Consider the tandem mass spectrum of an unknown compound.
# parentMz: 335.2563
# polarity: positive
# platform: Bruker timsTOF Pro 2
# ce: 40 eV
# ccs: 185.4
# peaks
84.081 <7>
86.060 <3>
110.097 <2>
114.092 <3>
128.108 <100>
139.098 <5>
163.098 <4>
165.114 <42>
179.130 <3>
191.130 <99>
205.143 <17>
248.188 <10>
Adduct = [M+H]+
Formula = C17H30N6O
Smiles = CC(CN1CCOCC1)N1CCN(c2ccnc(N(C)C)n2)CC1
